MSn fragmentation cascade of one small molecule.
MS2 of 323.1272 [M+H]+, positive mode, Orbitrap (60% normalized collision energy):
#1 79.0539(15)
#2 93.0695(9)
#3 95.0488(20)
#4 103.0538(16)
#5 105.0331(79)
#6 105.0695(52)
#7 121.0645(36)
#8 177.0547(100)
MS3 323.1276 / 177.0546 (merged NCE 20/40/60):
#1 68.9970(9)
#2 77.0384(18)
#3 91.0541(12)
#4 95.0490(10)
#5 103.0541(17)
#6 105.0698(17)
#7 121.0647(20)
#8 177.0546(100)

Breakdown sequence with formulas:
C20H19O4+, minus C10H10O gives C10H9O3+
1. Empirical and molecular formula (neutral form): C20H18O4
2. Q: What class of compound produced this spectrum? Organooxygen compounds
3. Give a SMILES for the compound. CCC(Oc1ccc2c(C)cc(=O)oc2c1)C(=O)c1ccccc1
